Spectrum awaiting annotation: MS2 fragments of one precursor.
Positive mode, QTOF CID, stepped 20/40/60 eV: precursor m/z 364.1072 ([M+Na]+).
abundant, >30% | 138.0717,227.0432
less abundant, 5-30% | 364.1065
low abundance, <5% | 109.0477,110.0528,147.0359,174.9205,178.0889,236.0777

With [M+Na]+ as the ion type, we get M = 364.1072 - 22.9892 = 341.1180.
Taking C18H16FN3O3 from the 62 candidates at 10 ppm (+1.2 ppm error, RDBE 12).
Taking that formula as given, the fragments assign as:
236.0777 C12H11N3NaO+, loss of C6H5FO2
227.0432 C10H8N2NaO3+, loss of C8H8FN
138.0717 C8H9FN+, loss of C10H7N2NaO3
Fragment-to-structure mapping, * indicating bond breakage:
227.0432 *c1noc(C2COc3ccccc3O2)n1
138.0717 *CNc1ccc(F)c(C)c1
The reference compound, Cc1cc(NCc2noc(C3COc4ccccc4O3)n2)ccc1F, has the formula C18H16FN3O3.
